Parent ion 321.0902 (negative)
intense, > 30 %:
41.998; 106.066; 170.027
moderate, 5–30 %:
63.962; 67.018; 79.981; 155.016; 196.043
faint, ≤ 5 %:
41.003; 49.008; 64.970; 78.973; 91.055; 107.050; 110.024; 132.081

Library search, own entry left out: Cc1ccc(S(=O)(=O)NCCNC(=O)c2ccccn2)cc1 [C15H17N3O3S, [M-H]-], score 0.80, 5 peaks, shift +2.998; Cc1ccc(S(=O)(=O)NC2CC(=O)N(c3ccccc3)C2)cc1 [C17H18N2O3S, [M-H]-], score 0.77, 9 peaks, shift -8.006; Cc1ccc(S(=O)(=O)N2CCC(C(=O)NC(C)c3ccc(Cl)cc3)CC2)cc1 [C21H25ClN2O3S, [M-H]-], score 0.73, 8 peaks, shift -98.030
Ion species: [M-H]-
Neutral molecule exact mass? 322.0987
Formula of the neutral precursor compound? C15H18N2O4S
The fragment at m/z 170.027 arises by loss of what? C8H9NO2
Predicted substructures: amide, sulfonamide, benzene ring, furan
Output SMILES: Cc1ccc(S(=O)(=O)NCCCNC(=O)c2ccco2)cc1
Instrument: Orbitrap ID-X
Collision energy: NCE 60%
